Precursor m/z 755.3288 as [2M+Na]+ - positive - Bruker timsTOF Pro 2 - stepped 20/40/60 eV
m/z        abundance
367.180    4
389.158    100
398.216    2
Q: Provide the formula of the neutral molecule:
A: C20H22N4O3
Q: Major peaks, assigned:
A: 389.158 C20H22N4NaO3+
Q: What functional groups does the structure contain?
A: amide; benzene ring; imidazole
Q: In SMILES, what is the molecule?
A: CCNC(=O)c1cccc(NC(=O)Cn2c(=O)n(CC)c3ccccc32)c1
